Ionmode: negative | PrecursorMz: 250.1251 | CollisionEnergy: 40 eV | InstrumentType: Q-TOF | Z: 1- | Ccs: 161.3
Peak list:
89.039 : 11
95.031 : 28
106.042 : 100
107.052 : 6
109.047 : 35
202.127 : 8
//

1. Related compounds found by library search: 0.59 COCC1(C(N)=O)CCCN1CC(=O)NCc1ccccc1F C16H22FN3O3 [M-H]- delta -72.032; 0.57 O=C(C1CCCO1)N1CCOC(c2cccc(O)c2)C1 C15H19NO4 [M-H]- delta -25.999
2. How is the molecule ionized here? [M-H]-
3. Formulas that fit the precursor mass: C14H18FNO2 (+0.9 ppm), C7H18FN7S (-1.9 ppm), C9H19ClFN5 (+4.3 ppm), C17H17NO (+5.4 ppm), C7H15F2N7O (+7.0 ppm); 8 CHNOPSFCl formulas within 10 ppm
4. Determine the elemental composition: C14H18FNO2
5. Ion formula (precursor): C14H17FNO2-
6. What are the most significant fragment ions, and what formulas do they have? 109.047 C7H6F-, 106.042 C7H6O-, 95.031 C6H4F-, 89.039 C7H5-
7. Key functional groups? carboxylic acid; tertiary amine; benzene ring; piperidine; aryl fluoride
8. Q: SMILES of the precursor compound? CC1CCN(Cc2ccccc2F)C(C(=O)O)C1
